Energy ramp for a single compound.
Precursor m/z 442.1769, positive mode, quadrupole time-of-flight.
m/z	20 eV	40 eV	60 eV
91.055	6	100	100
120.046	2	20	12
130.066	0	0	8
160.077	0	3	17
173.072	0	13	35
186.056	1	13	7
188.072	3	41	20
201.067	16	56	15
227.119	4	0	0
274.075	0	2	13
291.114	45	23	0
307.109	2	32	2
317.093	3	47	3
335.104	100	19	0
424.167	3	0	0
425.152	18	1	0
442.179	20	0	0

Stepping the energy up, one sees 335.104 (C19H15N2O4+) lose its lead to 91.055 (C7H7+).
Which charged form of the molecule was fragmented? [M+H]+
Which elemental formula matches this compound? C26H23N3O4
Putative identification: 4-benzyl-N-(3-methoxyphenyl)-1,5-dioxo-1H,2H,3H,3aH,4H,5H-pyrrolo[1,2-a]quinazoline-3a-carboxamide
What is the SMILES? COc1cccc(NC(=O)C23CCC(=O)N2c2ccccc2C(=O)N3Cc2ccccc2)c1
